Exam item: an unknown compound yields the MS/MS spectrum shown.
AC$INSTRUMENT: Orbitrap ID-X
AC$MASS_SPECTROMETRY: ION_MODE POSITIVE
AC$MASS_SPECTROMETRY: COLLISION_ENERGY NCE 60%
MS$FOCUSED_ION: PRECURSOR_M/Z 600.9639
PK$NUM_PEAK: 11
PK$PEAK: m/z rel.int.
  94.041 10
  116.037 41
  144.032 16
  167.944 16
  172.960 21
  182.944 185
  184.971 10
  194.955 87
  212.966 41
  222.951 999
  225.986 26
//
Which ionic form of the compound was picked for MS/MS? [M+H]+
Monoisotopic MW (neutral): 599.9563
Identify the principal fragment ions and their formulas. 222.951 C8H4BrN2O+; 194.955 C7H4BrN2+; 182.944 C7H4BrO+
What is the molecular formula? C25H19Br2ClN4O2
What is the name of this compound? eIF4A3-IN-2
Annotation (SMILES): c1cc(Br)ccc1C(=O)N1CCN(C(=O)c2cnn3cc(Br)ccc23)CC1c1ccc(Cl)cc1
